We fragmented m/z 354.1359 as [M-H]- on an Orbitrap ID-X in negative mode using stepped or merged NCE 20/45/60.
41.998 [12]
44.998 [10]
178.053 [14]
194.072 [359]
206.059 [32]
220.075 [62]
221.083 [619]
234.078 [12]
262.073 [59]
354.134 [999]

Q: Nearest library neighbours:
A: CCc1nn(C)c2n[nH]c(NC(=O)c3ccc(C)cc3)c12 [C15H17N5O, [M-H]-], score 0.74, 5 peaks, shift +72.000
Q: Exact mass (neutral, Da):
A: 355.1433
Q: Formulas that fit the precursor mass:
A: C21H17N5O (-0.4 ppm), C15H24F3NO3S (+0.8 ppm), C13H21N7O3S (+1.5 ppm), C18H23F2NO2S (+4.0 ppm); 28 CHNOPSFCl formulas within 5 ppm
Q: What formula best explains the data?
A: C21H17N5O
Q: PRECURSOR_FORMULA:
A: C21H16N5O-
Q: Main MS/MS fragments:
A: 221.083 C13H9N4-; 220.075 C13H8N4-; 194.072 C12H8N3-
Q: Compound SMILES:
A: O=C1Nc2cc3[nH]nc(-c4ccncc4)c3cc2CN1Cc1ccccc1
